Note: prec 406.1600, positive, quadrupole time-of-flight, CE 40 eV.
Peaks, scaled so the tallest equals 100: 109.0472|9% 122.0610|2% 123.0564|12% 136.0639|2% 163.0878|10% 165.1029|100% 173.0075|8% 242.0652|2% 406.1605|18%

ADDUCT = [M+H]+
NEUTRAL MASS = 405.1522
PRECURSOR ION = C20H25FN3O3S+
FRAGMENTS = 173.0075 C7H6FO2S+
FORMULA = C20H24FN3O3S
RDBE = 10
GROUPS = aniline nitrogen; sulfonamide; benzene ring; pyridine; pyrrolidine; aryl fluoride
SMILES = Cc1ccc(S(=O)(=O)N2CCC(Oc3cccnc3N3CCCC3)C2)cc1F
NAME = 3-{[1-(3-fluoro-4-methylbenzenesulfonyl)pyrrolidin-3-yl]oxy}-2-(pyrrolidin-1-yl)pyridine
